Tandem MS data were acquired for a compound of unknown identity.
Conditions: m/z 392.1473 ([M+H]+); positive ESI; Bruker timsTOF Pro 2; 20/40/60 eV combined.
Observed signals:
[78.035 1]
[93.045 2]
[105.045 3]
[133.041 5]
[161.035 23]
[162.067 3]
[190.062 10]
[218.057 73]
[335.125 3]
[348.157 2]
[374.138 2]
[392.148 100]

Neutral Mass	391.1393
Precursor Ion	C19H18N7O3+
Fragments	218.057 C10H8N3O3+; 190.062 C9H8N3O2+; 161.035 C8H5N2O2+
Formula	C19H17N7O3
Rdbe	15
Groups	amide; benzene ring; pyridine; pyrimidine
Smiles	Cn1cnc(-c2cccc(NC(=O)c3cnc4c(c3)c(=O)n(C)c(=O)n4C)c2)n1
